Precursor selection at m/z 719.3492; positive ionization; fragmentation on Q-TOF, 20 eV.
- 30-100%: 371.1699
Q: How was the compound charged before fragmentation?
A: [2M+Na]+
Q: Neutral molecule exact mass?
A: 348.1798
Q: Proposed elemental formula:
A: C17H24N4O4
Q: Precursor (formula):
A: C34H48N8NaO8+
Q: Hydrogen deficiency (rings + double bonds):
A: 8
